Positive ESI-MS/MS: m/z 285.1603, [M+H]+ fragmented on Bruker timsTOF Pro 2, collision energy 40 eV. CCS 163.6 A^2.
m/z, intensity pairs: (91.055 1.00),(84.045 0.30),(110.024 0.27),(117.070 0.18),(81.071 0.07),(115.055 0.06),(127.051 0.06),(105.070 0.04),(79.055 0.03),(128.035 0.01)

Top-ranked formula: C17H20N2O2. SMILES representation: C(NC(=O)c1ncc(C)o1)C1CCCC1c1ccccc1.
